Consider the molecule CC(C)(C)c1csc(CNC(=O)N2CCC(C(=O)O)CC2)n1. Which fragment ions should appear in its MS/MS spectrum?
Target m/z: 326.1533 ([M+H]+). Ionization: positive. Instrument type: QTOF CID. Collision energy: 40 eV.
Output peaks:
<msms>
<Peak mz="84.081" intensity="7"/>
<Peak mz="110.061" intensity="7"/>
<Peak mz="113.042" intensity="7"/>
<Peak mz="130.087" intensity="6"/>
<Peak mz="154.069" intensity="100"/>
<Peak mz="156.065" intensity="9"/>
<Peak mz="197.075" intensity="17"/>
</msms>
CCS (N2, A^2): 179.7
